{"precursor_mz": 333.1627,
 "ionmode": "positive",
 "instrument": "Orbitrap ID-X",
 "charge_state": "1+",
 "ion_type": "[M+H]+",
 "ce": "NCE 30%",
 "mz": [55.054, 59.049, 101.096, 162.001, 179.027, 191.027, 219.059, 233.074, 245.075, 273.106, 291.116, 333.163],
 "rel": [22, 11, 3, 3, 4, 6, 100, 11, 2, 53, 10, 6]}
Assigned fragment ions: 291.116 C15H19N2O2S+; 273.106 C15H17N2OS+; 233.074 C12H13N2OS+; 219.059 C11H11N2OS+; 191.027 C9H7N2OS+; 179.027 C8H7N2OS+; 59.049 C3H7O+; 55.054 C4H7+
Which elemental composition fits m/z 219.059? C11H11N2OS+
Which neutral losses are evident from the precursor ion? C3H6 (propene) to 291.116
What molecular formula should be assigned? C18H24N2O2S
Resolved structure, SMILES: CC(C)OCCCn1c(SCC2CC2)nc2ccccc2c1=O
